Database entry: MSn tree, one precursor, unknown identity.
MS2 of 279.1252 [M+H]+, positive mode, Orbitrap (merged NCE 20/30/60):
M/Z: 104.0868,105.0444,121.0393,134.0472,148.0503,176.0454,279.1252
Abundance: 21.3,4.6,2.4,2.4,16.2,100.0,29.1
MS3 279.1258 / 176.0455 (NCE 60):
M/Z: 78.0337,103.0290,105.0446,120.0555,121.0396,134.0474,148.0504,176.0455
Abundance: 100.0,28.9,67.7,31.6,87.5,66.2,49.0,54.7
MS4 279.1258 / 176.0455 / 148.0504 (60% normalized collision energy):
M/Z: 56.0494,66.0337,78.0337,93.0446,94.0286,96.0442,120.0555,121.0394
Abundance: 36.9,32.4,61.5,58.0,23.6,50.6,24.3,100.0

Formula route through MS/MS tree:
C13H16FN4O2+, minus C5H10FN gives C8H6N3O2+, minus CO gives C7H6N3O+
What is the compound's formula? C13H15FN4O2. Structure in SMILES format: O=C1NCc2cc(NC(=O)N3CCCC(F)C3)cnc21.
